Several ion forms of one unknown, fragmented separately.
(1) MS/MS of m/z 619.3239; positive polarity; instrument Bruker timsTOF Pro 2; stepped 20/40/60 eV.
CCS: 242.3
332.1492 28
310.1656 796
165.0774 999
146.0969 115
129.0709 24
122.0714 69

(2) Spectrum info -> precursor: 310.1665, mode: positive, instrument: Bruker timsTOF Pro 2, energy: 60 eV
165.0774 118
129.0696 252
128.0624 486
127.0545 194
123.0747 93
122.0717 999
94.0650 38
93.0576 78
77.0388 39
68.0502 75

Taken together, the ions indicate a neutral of 309.1583 from 619.3239 as [2M+H]+, 309.1592 from 310.1665 as [M+H]+.
1. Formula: C17H19N5O
2. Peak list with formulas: from the [M+H]+ precursor, 165.0774 C7H9N4O+, 129.0696 C10H9+, 128.0624 C10H8+, 127.0545 C10H7+, 122.0717 C6H8N3+
3. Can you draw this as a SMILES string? O=C(NCc1nnc2n1CCC2)N1CC=C(c2ccccc2)C1
